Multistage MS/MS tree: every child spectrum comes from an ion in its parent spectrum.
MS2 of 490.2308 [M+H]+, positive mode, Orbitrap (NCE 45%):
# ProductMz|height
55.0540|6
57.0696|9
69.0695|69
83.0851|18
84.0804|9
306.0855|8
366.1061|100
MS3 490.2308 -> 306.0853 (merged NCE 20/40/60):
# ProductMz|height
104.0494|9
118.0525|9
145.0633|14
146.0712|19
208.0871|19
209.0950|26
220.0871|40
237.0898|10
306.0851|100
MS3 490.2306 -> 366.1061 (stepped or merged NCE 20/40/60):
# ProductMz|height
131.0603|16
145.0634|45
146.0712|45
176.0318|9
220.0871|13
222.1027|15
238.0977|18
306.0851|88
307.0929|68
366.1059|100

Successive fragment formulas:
C26H31F3N3O3+ -(C11H20O2)-> C15H11F3N3O+
C26H31F3N3O3+ -(C9H16)-> C17H15F3N3O3+
{"formula": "C26H30F3N3O3", "smiles": "c1cc(OC(F)(F)F)ccc1Nc1nc2cc(CCC(=O)O)ccc2n1C1CC(C)CC(C)(C)C1"}
